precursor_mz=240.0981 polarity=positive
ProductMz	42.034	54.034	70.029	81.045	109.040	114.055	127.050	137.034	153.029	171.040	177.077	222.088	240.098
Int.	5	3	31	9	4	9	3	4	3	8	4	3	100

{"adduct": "[M+H]+", "formula": "C10H13N3O4", "fragments": "153.029 C6H5N2O3+, 137.034 C6H5N2O2+, 114.055 C5H8NO2+, 109.040 C5H5N2O+, 81.045 C4H5N2+, 70.029 C3H4NO+, 54.034 C3H4N+, 42.034 C2H4N+", "smiles": "Cn1nc(C(=O)N2CCOCC2)cc1C(=O)O", "instrument": "Orbitrap ID-X", "collision_energy": "NCE 20/60 merged"}
